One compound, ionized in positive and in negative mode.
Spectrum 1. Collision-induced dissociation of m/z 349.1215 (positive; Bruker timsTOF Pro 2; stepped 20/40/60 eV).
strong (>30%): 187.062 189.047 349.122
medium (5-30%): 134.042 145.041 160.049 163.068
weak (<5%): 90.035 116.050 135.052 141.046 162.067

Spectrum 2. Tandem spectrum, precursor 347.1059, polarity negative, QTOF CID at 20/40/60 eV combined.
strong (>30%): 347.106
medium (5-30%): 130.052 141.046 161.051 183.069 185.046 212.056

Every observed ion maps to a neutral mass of 348.1142 from 349.1215 as [M+H]+, 348.1132 from 347.1059 as [M-H]-.
Question: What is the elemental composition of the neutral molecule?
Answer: C18H13FN6O
Question: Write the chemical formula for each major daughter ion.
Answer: from the [M-H]- precursor, 185.046 C9H5N4O-, 161.051 C9H6FN2-, 141.046 C9H5N2-
Question: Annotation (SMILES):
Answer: O=C(Nc1ccc(-c2nnc[nH]2)cc1)c1ccn(-c2ccccc2F)n1
